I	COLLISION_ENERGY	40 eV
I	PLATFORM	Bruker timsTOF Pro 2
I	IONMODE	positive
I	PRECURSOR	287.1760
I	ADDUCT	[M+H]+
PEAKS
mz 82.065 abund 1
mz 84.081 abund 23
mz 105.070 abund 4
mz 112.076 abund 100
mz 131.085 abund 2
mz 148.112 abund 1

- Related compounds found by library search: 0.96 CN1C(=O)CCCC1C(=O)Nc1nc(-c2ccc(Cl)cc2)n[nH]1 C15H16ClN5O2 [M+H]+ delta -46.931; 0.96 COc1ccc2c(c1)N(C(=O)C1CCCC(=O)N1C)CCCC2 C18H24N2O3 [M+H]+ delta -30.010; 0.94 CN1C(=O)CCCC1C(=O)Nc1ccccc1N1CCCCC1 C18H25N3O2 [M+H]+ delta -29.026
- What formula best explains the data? C17H22N2O2
- What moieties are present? amide; lactam; benzene ring
- Propose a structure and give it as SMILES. CN1C(=O)CCCC1C(=O)N1CCCc2ccccc2C1
